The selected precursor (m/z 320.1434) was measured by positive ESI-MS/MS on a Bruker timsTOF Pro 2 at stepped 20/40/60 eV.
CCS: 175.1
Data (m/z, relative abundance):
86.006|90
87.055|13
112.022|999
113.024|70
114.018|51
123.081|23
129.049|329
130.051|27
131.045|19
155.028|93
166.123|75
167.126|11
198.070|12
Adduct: [M+H]+
Precursor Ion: C16H22N3O2S+
Formula: C16H21N3O2S
Groups: urea; benzene ring; thiazole
Smiles: Cc1cc(C)cc(OCCNC(=O)NC(C)c2nccs2)c1
